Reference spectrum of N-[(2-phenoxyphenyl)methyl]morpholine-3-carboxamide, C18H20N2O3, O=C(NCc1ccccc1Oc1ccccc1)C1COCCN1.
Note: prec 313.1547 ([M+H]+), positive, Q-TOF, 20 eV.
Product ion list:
86.0607 = 12
183.0812 = 100
200.1074 = 10
313.1554 = 10
